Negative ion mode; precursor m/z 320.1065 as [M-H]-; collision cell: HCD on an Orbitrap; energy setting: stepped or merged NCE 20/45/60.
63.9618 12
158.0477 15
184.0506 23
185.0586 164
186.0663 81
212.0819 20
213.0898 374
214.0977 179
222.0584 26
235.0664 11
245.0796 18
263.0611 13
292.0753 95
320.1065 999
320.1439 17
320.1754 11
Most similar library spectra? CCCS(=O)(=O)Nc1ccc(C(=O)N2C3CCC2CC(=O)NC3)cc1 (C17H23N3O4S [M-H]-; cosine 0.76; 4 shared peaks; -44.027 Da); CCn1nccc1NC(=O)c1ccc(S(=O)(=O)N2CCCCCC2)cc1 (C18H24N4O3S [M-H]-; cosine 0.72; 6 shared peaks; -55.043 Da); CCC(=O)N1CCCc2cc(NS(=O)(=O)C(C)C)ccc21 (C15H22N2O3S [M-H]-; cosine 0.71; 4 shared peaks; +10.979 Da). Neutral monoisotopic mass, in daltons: 321.1147. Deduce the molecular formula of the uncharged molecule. C15H19N3O3S. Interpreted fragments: 292.0753 C13H14N3O3S-, 214.0977 C12H12N3O-, 213.0898 C12H11N3O-, 186.0663 C10H8N3O-, 185.0586 C10H7N3O-. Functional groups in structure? aniline nitrogen, sulfonamide, benzene ring. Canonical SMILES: CCCS(=O)(=O)Nc1cccc(-c2ccc(OCC)nn2)c1.
